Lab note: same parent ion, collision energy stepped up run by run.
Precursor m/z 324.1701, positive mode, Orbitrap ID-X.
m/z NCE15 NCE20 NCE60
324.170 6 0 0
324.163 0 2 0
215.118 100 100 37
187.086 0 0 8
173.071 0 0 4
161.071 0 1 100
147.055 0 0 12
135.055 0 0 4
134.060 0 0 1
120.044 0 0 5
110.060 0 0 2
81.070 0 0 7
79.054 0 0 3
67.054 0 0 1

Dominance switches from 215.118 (C13H15N2O+) to 161.071 (C9H9N2O+) across the collision energy range.
Adduct: [M+H]+
Formula: C19H21N3O2
Smiles: Cc1cc(OCC2CCCN(c3nc4ccccc4o3)C2)ccn1
